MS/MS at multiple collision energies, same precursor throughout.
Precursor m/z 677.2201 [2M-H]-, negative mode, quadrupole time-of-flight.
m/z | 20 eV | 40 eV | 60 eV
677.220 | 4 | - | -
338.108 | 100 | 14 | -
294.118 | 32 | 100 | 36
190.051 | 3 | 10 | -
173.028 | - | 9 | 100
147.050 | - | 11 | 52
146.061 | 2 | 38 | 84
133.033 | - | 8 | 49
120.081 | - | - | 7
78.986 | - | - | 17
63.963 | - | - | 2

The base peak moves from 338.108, C16H20NO5S-, at the lowest energy to 173.028, C7H9O3S-, at the highest.
Question: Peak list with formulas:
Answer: 338.108 C16H20NO5S-, 294.118 C15H20NO3S-, 190.051 C10H8NO3-, 173.028 C7H9O3S-, 147.050 C6H11O2S-, 146.061 C9H8NO-, 133.033 C5H9O2S-, 78.986 CH3O2S-
Question: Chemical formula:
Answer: C16H21NO5S
Question: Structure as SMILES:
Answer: CC(C(=O)O)c1cccc(NC(=O)CS(=O)(=O)C2CCCC2)c1
